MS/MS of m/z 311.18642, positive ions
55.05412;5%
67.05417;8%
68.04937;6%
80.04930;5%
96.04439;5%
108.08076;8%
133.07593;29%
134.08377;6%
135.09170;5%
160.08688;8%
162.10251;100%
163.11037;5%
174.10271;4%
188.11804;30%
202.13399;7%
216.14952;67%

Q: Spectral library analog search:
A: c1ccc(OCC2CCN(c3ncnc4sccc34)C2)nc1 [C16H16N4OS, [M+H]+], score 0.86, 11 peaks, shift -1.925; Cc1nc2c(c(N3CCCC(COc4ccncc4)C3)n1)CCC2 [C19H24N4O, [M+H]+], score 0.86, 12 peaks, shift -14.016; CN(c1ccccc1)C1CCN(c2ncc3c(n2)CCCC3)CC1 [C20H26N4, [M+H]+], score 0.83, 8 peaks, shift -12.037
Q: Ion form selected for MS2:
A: [M+H]+
Q: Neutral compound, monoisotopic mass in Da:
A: 310.1794
Q: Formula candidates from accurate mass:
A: C14H27FO6 (-0.1 ppm), C18H22N4O (-0.7 ppm), C15H31FOS2 (-2.9 ppm), C15H23FN4O2 (-4.4 ppm); 12 CHNOPSFCl formulas within 5 ppm
Q: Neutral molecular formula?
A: C18H22N4O
Q: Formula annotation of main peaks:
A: 216.14952 C13H18N3+, 188.11804 C11H14N3+, 162.10251 C9H12N3+, 133.07593 C8H9N2+, 67.05417 C5H7+
Q: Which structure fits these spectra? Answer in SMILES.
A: Cc1cc(N2CCC(COc3ccccn3)C2)nc(C2CC2)n1
Q: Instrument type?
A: Orbitrap ID-X
Q: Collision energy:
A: NCE 60
